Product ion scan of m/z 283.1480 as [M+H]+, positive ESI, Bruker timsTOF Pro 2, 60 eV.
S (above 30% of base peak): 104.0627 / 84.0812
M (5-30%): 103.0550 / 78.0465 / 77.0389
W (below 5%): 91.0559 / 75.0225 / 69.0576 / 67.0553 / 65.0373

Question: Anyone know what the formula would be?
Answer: C14H22N2O2S
Question: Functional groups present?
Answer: secondary amine, benzene ring, piperidine
Question: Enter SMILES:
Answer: CS(=O)(=O)Cc1ccc(CNC2CCCNC2)cc1
